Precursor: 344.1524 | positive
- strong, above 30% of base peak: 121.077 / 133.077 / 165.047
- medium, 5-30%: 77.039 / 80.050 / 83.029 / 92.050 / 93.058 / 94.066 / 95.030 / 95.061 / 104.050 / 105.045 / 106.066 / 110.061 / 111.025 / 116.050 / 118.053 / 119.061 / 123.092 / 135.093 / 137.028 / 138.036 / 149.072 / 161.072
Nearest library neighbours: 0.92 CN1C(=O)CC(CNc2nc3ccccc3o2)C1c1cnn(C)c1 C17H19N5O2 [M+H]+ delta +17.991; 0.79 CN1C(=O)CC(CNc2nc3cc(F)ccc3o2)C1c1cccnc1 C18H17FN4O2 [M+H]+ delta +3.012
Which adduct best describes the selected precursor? [M+H]+
Neutral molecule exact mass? 343.1445
Formulas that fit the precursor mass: C14H27F2NO2S2 (0.0 ppm), C17H18FN5O2 (+2.0 ppm), C11H20F3N5O4 (-4.7 ppm); 51 CHNOPSFCl formulas within 10 ppm
What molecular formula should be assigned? C17H18FN5O2
Which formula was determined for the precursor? C17H19FN5O2+
Suggested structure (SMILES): CN1C(=O)CC(CNc2nc3cc(F)ccc3o2)C1c1cnn(C)c1
Compound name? (4S,5R)-4-{[(5-fluoro-1,3-benzoxazol-2-yl)amino]methyl}-1-methyl-5-(1-methyl-1H-pyrazol-4-yl)pyrrolidin-2-one
MS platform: Bruker timsTOF Pro 2
Energy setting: 60 eV
CCS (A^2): 181.3
